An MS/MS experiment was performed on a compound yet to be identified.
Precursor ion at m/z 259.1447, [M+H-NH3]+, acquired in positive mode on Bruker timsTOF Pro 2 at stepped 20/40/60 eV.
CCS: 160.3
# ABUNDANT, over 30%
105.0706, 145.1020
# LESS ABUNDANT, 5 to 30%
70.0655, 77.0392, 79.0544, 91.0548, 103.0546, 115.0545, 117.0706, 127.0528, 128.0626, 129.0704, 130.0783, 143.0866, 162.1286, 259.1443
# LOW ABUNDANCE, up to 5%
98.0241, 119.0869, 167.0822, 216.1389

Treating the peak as [M+H-NH3]+ leaves a neutral of 259.1447 + 16.0193 = 275.1640 Da.
For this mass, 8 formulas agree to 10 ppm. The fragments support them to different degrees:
C12H22FN3O3 -2.0 ppm, 32%
C15H21N3O2 +2.2 ppm, 97%
C8H18FN9O +7.8 ppm, 95%
Result: C15H21N3O2 (+2.2 ppm, RDBE 7). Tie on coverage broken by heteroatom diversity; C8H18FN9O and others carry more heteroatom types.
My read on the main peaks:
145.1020 C11H13+, loss of C4H6N2O2
130.0783 C10H10+, loss of C5H9N2O2
129.0704 C10H9+, loss of C5H10N2O2
115.0545 C9H7+, loss of C6H12N2O2
105.0706 C8H9+, loss of C7H10N2O2
Putative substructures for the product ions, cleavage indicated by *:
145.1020 *CCCC(*)c1cccc(C)c1
130.0783 *CCC(*)c1cccc(C)c1
129.0704 *CCC(*)c1cccc(C)c1
115.0545 *CC(*)c1cccc(C)c1
Candidate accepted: Cc1cccc(C2CCCN2C(=O)CCNC(N)=O)c1, C15H21N3O2.
